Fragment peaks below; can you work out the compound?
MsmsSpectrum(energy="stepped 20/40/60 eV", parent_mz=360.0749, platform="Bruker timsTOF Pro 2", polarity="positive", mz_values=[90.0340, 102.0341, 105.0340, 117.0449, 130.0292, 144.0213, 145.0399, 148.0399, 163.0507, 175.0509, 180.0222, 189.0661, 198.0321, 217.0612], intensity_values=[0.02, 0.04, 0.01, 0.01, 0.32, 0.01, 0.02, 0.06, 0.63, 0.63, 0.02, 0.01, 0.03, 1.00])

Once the [M+H]+ adduct is accounted for, M = 360.0749 - 1.0073 = 359.0676 Da.
Taking C17H14ClN3O4 from the 122 candidates at 10 ppm (+0.9 ppm error, RDBE 12).
Consistent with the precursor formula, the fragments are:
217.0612 C11H9N2O3+, loss of C6H6ClNO
175.0509 C9H7N2O2+, loss of C8H8ClNO2
163.0507 C8H7N2O2+, loss of C9H8ClNO2
148.0399 C8H6NO2+, loss of C9H9ClN2O2
130.0292 C8H4NO+, loss of C9H11ClN2O3
Candidate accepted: O=C(CCn1[nH]c(=O)c2ccccc2c1=O)Nc1cccc(Cl)c1O, C17H14ClN3O4.
